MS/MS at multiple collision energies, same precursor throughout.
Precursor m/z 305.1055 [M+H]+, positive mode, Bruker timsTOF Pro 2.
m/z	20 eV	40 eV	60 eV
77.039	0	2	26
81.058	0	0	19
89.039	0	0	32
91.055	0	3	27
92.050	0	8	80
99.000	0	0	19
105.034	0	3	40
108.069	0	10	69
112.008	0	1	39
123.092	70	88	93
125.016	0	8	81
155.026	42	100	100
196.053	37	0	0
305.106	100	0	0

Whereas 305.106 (C16H18ClN2O2+) is the most intense fragment under gentle conditions, 155.026 (C8H8ClO+) prevails under harsh ones.
Q: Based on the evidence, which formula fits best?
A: C16H17ClN2O2
Q: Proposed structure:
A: COc1cc(CC(=O)N(C)c2cccc(C)n2)ccc1Cl
Q: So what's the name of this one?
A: 2-(4-chloro-3-methoxyphenyl)-N-methyl-N-(6-methylpyridin-2-yl)acetamide
